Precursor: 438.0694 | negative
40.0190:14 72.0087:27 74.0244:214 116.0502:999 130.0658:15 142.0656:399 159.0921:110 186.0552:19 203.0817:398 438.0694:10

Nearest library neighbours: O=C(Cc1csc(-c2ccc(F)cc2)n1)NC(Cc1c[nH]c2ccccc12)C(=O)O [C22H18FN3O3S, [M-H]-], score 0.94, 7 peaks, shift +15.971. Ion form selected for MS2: [M-H]-. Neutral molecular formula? C22H18ClN3O3S. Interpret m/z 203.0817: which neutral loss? C11H6ClNOS. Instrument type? Orbitrap ID-X, MSn scans merged into one pseudo-MS2. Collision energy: NCE 20/30/40/60 merged.
